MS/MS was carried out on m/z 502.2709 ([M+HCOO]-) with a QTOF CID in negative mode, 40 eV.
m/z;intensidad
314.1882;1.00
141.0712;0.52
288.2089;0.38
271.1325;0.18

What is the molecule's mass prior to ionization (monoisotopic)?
457.2729
Based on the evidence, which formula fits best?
C29H35N3O2
Which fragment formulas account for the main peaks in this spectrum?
314.1882 C18H24N3O2-; 288.2089 C17H26N3O-; 141.0712 C11H9-
Substance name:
N-(1-benzylpiperidin-4-yl)-3-methyl-2-[2-(naphthalen-1-yl)acetamido]butanamide
SMILES:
CC(C)C(NC(=O)Cc1cccc2ccccc12)C(=O)NC1CCN(Cc2ccccc2)CC1
